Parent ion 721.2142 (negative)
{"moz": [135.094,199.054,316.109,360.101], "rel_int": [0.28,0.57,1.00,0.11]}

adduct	[2M-H]-
formula	C17H19N3O4S
smiles	O=C(O)c1cccc2c1N(S(=O)(=O)c1cnn(C3CCCC3)c1)CC2
instrument	Bruker timsTOF Pro 2
collision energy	60 eV
ccs	251.6
